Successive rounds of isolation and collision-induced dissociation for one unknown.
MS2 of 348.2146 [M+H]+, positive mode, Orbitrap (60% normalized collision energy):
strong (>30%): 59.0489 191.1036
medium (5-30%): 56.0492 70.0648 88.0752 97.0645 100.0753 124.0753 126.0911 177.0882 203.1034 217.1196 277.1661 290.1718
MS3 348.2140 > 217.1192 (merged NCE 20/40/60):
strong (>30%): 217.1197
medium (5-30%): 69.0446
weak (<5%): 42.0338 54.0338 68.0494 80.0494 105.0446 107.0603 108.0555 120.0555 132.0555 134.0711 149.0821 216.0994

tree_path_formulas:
C16H26N7O2+ -(C6H13NO2)-> C10H13N6+
{"formula": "C16H25N7O2", "smiles": "COCCn1c(-c2ccnn2C)nnc1N1CCN2CCOCC2C1"}
